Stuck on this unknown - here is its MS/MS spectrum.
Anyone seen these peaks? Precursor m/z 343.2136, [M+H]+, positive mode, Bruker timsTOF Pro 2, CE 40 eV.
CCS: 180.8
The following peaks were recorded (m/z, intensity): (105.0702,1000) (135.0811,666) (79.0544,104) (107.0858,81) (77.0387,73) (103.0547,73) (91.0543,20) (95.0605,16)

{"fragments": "135.0811 C9H11O+, 107.0858 C8H11+, 105.0702 C8H9+, 103.0547 C8H7+, 79.0544 C6H7+, 77.0387 C6H5+", "formula": "C19H26N4O2", "groups": "lactam; methoxy; secondary amine; benzene ring; pyrazole", "smiles": "COc1ccc(C)cc1CNC1CCC(=O)N(C)C1c1ccnn1C"}
